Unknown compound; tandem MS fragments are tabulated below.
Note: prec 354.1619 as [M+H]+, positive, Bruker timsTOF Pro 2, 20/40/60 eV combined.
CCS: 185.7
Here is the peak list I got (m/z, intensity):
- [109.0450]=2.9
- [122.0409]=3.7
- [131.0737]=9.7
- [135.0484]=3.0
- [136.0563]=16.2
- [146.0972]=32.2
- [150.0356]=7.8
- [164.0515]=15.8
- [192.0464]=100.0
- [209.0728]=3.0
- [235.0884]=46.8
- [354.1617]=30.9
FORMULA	C20H20FN3O2
SMILES	CN1CCN(C(=O)c2cc3c(cc2F)NC(=O)CC3)Cc2ccccc21
